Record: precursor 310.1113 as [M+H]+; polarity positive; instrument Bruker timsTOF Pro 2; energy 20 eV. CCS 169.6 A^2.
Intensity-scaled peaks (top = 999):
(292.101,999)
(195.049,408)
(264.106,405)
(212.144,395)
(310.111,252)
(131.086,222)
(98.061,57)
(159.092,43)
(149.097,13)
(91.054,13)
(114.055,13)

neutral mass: 309.1035
precursor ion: C15H20NO4S+
fragments: 292.101 C15H18NO3S+; 264.106 C14H18NO2S+; 195.049 C10H11O2S+; 131.086 C10H11+; 98.061 C5H8NO+
neutral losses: H2O (water) to 292.101, CH2O2 (formic acid (or H2O + CO)) to 264.106
formula: C15H19NO4S
rdbe: 7
groups: carboxylic acid, sulfonamide, benzene ring, pyrrolidine
smiles: O=C(O)C1CCN(S(=O)(=O)c2ccc3c(c2)CCCC3)C1
